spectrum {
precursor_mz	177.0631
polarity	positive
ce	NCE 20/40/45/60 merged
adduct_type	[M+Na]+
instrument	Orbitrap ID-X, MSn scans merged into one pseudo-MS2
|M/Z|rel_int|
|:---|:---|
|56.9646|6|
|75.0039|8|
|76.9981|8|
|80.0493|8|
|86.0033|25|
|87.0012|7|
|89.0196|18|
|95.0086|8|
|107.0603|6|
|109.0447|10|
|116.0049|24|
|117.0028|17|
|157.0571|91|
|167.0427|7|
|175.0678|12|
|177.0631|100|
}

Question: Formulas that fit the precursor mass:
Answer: C7H10N2O2 (-2.3 ppm)
Question: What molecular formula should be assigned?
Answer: C7H10N2O2
Question: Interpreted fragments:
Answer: 107.0603 C6H7N2+; 80.0493 C5H6N+
Question: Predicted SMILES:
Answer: CCc1cc(C(=O)O)nn1C
